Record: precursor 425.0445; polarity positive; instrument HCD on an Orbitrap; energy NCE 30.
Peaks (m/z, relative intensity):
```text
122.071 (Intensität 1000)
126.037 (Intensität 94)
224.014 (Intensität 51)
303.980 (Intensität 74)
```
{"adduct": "[M]+", "formula": "C12H19N4O7P2S+", "fragments": "303.980 C6H12NO7P2S+, 224.014 C6H11NO4PS+, 126.037 C6H8NS+, 122.071 C6H8N3+", "class": "Pyrimidines and pyrimidine derivatives", "groups": "phosphate, thiazole, pyrimidine", "smiles": "O(CCc1sc[n+](Cc2cnc(C)nc2N)c1C)P(=O)(O)OP(=O)(O)O", "name": "thiamine diphosphate", "main_family": "Enterobacteriaceae"}
